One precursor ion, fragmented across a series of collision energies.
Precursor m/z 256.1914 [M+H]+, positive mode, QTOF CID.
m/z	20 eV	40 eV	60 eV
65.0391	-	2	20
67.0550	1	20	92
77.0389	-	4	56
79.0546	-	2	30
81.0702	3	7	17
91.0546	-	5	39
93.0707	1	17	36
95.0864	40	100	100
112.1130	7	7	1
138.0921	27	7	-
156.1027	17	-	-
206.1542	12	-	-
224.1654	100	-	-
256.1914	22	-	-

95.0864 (C7H11+) becomes the base peak at high energy, while 224.1654 (C13H22NO2+) holds that role at low energy.
fragments	224.1654 C13H22NO2+, 206.1542 C13H20NO+, 156.1027 C8H14NO2+, 138.0921 C8H12NO+, 95.0864 C7H11+, 93.0707 C7H9+, 91.0546 C7H7+, 81.0702 C6H9+
formula	C14H25NO3
smiles	COC1(CC(=O)NCC2(CO)CCCC2)CCC1
name	N-{[1-(hydroxymethyl)cyclopentyl]methyl}-2-(1-methoxycyclobutyl)acetamide
